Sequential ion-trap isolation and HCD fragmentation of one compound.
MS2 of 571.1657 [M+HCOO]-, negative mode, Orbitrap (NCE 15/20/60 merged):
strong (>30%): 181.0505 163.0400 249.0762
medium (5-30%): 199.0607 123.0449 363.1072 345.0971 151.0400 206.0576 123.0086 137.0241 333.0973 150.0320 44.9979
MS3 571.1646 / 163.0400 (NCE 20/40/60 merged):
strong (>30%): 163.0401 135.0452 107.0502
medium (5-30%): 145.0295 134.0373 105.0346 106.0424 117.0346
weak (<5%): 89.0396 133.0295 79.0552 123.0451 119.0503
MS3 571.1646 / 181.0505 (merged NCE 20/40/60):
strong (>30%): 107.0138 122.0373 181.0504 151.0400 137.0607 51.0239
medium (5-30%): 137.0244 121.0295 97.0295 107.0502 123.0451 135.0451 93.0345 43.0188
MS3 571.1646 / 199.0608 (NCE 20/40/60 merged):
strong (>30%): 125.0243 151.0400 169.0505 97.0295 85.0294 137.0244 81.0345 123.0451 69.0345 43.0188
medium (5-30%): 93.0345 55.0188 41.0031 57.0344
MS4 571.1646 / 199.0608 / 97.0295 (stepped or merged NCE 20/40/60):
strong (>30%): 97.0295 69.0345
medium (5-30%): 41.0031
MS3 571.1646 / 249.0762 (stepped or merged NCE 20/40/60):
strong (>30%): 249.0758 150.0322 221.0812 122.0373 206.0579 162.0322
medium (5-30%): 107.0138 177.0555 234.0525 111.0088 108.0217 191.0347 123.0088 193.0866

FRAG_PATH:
C25H31O15-, minus C16H24O12 gives C9H7O3-
C25H31O15-, minus C16H22O11 gives C9H9O4-
C25H31O15-, minus C16H20O10 gives C9H11O5-, minus C4H6O3 gives C5H5O2-
C25H31O15-, minus C12H18O10 gives C13H13O5-
1. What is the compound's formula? C24H30O13
2. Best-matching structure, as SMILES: COc1ccc(C(=O)OC2C3C=COC(OC4OC(CO)C(O)C(O)C4O)C3C3(CO)OC23)cc1OC
3. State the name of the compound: 6-O-Veratroylcatalpol
